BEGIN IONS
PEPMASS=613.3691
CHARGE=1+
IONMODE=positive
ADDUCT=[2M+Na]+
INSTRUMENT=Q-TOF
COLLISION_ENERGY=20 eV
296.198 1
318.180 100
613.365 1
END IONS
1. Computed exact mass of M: 295.1896
2. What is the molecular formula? C15H25N3O3
3. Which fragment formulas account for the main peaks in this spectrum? 318.180 C15H25N3NaO3+
